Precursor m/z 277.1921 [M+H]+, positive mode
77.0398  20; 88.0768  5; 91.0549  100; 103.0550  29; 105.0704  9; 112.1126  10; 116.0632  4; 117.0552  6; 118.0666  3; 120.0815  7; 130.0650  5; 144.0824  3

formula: C16H24N2O2
diagnostic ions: 91.0549 = benzyl/tropylium; 77.0398 = phenyl
smiles: CCC1CN(C(=O)C(CN)c2ccccc2)CC(C)O1
instrument: Bruker timsTOF Pro 2
collision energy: 60 eV
ccs: 246.3
